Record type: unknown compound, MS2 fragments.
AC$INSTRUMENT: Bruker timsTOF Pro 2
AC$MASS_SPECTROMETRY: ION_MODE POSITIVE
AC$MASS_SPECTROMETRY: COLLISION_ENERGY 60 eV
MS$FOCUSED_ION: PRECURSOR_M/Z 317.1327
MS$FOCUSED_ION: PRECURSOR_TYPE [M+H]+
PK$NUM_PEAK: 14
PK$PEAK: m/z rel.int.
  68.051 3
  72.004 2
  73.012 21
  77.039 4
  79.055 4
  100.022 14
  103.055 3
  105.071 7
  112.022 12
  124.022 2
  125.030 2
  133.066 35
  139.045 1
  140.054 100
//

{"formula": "C17H20N2O2S", "smiles": "Cc1csc(C(C)(C)NC(=O)Cc2ccc3c(c2)CCO3)n1", "name": "2-(2,3-dihydro-1-benzofuran-5-yl)-N-[2-(4-methyl-1,3-thiazol-2-yl)propan-2-yl]acetamide"}
